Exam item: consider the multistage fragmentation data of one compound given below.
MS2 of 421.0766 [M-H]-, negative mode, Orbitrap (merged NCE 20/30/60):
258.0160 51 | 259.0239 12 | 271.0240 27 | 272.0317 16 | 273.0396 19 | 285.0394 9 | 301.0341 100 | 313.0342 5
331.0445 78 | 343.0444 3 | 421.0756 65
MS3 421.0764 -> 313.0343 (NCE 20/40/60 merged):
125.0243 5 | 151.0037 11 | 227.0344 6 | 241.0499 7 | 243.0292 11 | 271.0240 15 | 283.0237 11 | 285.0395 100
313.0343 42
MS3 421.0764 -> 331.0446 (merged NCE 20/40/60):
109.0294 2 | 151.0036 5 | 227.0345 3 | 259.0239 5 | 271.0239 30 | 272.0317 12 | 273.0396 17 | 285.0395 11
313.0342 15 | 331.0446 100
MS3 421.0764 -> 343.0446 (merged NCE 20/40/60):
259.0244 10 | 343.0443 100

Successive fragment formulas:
C19H17O11- -(C3H8O4)-> C16H9O7-
C19H17O11- -(C3H6O3)-> C16H11O8-
C19H17O11- -(C2H6O3)-> C17H11O8-
Q: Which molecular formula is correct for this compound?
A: C19H18O11
Q: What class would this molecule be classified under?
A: 1-benzopyrans
Q: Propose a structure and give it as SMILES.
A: OC1C(O)C(CO)OC(c2c(O)cc(O)c3c(=O)c4cc(O)c(O)cc4oc23)C1O
Q: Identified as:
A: Isomangiferin
